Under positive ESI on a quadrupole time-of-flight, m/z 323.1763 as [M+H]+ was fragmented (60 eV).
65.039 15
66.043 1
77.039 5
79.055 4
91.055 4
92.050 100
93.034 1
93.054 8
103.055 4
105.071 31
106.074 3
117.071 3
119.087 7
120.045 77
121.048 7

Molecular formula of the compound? C20H22N2O2. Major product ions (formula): 120.045 C7H6NO+, 119.087 C9H11+, 105.071 C8H9+, 92.050 C6H6N+, 77.039 C6H5+. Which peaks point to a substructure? 91.055 = benzyl/tropylium, 77.039 = phenyl. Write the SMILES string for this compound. Cc1ccc(CCC(=O)Nc2ccc(C(=O)NC3CC3)cc2)cc1.
